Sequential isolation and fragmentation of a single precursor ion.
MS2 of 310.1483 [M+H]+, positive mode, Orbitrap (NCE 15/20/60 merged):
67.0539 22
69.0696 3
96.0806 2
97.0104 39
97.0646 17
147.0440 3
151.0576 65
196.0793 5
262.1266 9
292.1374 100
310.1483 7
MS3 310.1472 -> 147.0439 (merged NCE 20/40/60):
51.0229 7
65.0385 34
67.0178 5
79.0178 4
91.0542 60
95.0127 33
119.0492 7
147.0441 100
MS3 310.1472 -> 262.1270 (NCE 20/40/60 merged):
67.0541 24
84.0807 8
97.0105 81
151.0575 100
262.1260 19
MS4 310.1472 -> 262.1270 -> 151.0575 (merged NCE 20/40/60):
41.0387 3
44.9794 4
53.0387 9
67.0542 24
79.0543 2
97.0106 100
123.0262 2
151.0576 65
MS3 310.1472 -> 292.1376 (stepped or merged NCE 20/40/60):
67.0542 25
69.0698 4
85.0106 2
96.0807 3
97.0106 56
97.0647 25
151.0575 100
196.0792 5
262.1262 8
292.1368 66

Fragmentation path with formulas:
C16H24NO3S+ -(CH4O2)-> C15H20NOS+ -(C6H9NO)-> C9H11S+
C16H24NO3S+ -(H2O)-> C16H22NO2S+
FORMULA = C16H23NO3S
SMILES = O=C(NCC1(O)CCOCC1)C1(c2cccs2)CCCC1
